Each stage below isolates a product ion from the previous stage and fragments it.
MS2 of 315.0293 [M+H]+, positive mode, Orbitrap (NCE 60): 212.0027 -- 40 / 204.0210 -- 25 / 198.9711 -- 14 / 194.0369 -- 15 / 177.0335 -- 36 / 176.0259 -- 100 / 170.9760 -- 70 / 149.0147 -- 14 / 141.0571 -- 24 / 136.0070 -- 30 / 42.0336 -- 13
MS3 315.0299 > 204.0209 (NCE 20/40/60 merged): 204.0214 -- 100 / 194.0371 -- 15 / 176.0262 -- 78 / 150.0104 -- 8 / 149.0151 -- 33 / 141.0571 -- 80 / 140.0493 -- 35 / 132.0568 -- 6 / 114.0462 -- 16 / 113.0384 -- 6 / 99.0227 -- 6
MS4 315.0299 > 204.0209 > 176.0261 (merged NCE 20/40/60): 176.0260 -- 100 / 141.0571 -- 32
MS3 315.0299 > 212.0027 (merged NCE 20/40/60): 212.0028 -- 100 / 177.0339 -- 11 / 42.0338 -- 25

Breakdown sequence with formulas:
C13H13Cl2N2O3+ -(C2H6ClNO2)-> C11H7ClNO+ -(CO)-> C10H7ClN+
C13H13Cl2N2O3+ -(C3H5NO3)-> C10H8Cl2N+
Q: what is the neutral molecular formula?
C13H12Cl2N2O3
Assigned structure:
COC(=O)C1=C(C)NC(=O)NC1c1c(Cl)cccc1Cl
